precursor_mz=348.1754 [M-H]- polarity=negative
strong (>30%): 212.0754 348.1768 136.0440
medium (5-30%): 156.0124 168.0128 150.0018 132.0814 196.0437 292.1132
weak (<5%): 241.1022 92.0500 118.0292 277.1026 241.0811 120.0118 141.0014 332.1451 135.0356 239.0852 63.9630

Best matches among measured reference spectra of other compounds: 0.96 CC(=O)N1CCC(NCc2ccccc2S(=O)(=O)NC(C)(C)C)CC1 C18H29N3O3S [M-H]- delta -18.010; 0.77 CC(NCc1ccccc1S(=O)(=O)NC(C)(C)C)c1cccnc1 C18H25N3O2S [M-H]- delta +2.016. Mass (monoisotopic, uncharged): 349.1824. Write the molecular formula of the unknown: C18H27N3O2S. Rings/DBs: 7. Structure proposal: CC(C)(C)NS(=O)(=O)c1ccccc1CNC1CCCC(C#N)C1. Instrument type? Bruker timsTOF Pro 2. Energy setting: 40 eV. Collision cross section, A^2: 183.1.
